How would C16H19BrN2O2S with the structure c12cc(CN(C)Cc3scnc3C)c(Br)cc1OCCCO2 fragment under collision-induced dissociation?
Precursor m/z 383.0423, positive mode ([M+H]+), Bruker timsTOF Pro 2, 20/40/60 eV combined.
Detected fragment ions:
78.0466 6
112.0226 11
133.0653 5
134.0739 12
162.0684 3
200.9549 7
212.9554 27
240.9867 100
383.0425 8
CCS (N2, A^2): 177.6
